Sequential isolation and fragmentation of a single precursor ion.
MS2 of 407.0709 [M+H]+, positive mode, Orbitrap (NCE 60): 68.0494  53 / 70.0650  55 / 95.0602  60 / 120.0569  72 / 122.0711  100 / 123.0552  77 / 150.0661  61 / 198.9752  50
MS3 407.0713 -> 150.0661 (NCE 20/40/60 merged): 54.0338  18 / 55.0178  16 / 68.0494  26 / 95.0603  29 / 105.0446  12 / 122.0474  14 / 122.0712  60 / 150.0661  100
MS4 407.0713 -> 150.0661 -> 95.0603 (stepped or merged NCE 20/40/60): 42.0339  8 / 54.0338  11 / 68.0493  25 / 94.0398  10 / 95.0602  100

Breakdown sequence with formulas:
C17H20BrN4O3+ -(C10H12BrNO2)-> C7H8N3O+ -(C2HNO)-> C5H7N2+
Formula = C17H19BrN4O3
Smiles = CC(Oc1ccc(Br)cc1)C(=O)Nc1cnn(CC(=O)NC2CC2)c1
